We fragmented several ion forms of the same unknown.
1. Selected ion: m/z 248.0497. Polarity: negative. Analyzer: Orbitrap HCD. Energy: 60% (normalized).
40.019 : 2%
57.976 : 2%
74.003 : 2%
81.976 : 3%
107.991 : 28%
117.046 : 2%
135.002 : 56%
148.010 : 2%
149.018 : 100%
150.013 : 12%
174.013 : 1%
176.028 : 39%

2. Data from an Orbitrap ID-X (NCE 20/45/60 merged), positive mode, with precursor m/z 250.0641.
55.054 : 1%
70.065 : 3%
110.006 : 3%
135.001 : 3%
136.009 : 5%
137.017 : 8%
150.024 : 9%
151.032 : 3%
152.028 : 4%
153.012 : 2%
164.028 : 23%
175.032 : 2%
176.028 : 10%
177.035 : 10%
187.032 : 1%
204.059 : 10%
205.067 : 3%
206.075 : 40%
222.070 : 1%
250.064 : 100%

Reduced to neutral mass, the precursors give 249.0570 from 248.0497 as [M-H]-, 249.0568 from 250.0641 as [M+H]+.
1. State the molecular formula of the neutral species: C11H11N3O2S
2. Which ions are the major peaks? from the [M+H]+ precursor, 206.075 C10H12N3S+, 204.059 C10H10N3S+, 177.035 C8H7N3S+, 176.028 C8H6N3S+, 164.028 C7H6N3S+
3. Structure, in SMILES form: O=C(O)C1CCCN1c1ncnc2sccc12
